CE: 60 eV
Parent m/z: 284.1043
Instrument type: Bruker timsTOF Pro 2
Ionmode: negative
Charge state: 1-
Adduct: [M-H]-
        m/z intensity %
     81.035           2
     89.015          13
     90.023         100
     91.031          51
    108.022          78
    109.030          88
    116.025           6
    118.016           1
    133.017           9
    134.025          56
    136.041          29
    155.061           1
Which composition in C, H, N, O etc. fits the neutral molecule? C15H15N3O3
Annotation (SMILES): COc1ccc(OC)c(CNC(=O)c2cc(C#N)c[nH]2)c1
